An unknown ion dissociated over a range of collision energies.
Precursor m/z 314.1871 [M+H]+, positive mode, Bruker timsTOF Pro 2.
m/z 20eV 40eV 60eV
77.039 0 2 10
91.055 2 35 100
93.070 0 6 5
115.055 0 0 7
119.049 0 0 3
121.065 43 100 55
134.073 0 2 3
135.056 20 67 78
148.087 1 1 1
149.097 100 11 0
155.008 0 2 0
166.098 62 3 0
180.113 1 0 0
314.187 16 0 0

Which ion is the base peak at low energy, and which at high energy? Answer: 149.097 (C10H13O+) and 91.055 (C7H7+), respectively.
- Which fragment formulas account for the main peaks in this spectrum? 166.098 C8H12N3O+; 149.097 C10H13O+; 135.056 C7H7N2O+; 121.065 C8H9O+; 91.055 C7H7+
- From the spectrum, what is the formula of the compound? C18H23N3O2
- Which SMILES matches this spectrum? COc1ccccc1CC(C)N(C)C(=O)c1cc2n(n1)CCC2
